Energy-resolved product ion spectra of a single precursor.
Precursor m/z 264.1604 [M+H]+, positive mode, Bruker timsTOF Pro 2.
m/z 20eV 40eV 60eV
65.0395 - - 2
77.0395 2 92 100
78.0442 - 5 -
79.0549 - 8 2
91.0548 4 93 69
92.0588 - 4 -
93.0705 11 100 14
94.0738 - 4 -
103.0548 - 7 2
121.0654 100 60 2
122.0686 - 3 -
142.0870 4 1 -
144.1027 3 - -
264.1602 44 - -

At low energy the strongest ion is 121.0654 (C8H9O+), but at high energy 77.0395 (C6H5+) outgrows it.
FRAGMENTS: 121.0654 C8H9O+; 93.0705 C7H9+; 91.0548 C7H7+; 77.0395 C6H5+
FORMULA: C15H21NO3
SMILES: CC1CC(C(=O)O)CN(Cc2ccc(CO)cc2)C1
